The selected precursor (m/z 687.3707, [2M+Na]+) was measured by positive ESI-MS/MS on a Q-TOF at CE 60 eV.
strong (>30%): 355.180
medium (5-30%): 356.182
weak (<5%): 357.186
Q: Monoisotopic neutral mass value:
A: 332.1900
Q: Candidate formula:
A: C19H25FN2O2
